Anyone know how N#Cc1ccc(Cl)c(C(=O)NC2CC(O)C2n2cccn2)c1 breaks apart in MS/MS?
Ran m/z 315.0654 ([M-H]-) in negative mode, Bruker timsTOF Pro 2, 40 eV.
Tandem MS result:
67.0298	12	C3H3N2-
107.0615	4	C6H7N2-
109.0398	10	C5H5N2O-
117.0457	5	C7H5N2-
133.0405	7	C7H5N2O-
135.0567	21	C7H7N2O-
135.9952	100	C7H3ClN-
160.9910	27	C8H2ClN2-
165.0458	5	C11H5N2-
189.9932	78	C9H3ClN2O-
193.0402	30	C12H5N2O-
205.0180	5	C10H6ClN2O-
